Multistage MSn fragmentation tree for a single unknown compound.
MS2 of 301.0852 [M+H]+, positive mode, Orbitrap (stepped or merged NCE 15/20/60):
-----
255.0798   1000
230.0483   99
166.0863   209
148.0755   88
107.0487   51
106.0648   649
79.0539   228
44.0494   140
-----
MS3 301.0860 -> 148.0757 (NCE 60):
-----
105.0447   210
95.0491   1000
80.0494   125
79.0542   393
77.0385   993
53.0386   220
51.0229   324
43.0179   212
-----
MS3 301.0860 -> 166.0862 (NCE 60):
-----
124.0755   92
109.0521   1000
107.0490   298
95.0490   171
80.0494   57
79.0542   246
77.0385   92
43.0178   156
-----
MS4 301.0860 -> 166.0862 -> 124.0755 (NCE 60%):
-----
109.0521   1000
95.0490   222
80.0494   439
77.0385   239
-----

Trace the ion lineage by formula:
C12H17N2O5S+ -(C3H7NO4S)-> C9H10NO+
Which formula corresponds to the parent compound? C12H16N2O5S
Structure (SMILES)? CC(=O)Nc1ccc(C)c(S(=O)(=O)N(C)CC(=O)O)c1
